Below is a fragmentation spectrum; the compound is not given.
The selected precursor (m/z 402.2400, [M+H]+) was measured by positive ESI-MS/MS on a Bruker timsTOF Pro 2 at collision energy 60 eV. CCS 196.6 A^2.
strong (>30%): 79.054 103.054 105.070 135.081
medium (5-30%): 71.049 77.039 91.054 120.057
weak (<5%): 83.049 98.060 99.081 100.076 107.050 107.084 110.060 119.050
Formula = C22H31N3O4
Groups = methoxy, tertiary amine, benzene ring, piperidine
Smiles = N1(C(C)c2cccc(OC)c2)CCC(OCC)(c2nc(C3CCCO3)no2)CC1
